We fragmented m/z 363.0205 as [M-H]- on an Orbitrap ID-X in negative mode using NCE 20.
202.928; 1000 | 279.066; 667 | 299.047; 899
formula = C12H20Cl4N2O2
precursor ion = C12H19Cl4N2O2-
smiles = O=C(NCCCCCCCCNC(=O)C(Cl)Cl)C(Cl)Cl
